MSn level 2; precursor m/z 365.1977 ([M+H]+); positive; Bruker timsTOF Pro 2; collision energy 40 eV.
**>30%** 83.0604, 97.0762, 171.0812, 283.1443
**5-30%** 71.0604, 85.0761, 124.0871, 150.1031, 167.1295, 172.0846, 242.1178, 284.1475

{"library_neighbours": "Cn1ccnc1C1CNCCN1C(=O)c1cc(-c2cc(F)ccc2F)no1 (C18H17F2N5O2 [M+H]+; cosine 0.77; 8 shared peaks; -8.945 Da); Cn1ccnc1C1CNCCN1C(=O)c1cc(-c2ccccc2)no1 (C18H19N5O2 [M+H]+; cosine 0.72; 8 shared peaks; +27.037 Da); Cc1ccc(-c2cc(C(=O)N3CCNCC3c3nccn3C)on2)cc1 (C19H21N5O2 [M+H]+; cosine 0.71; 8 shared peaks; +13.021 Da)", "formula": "C21H24N4O2", "smiles": "C(=O)(Cc1cccc2ccc(OC)cc12)N1CCNCC1c1nccn1C"}
